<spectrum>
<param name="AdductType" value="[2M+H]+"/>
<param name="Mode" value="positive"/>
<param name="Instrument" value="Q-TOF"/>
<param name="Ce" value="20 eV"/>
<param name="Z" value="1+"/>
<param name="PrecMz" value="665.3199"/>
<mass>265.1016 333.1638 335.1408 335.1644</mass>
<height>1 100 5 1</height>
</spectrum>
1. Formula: C18H24N2O2S
